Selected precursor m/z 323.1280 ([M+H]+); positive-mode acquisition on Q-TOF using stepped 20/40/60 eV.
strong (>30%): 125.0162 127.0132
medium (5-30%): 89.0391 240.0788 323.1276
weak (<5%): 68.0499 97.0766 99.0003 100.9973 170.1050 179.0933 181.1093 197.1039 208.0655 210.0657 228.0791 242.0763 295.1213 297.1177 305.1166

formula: C15H19ClN4O2
smiles: Cn1cc(CN(CCCC(=O)O)Cc2ccc(Cl)cc2)nn1
